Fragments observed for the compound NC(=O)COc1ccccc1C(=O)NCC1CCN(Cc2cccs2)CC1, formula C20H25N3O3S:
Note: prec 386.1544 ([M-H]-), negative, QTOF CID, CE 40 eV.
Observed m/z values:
> 30 % | 328.150	329.134
5–30 % | 92.051	136.039	145.040
≤ 5 % | 93.034	117.045	149.048	231.113
